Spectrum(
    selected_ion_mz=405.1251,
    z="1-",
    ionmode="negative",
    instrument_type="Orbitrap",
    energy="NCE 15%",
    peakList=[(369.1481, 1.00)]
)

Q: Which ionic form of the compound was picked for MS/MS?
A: [M+Cl]-
Q: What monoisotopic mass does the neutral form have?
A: 370.1560
Q: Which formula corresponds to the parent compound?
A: C20H23ClN4O
Q: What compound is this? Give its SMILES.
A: n1c2c(cn1C(C)C)CCCC2NC(=O)Cc1c[nH]c2cccc(Cl)c12
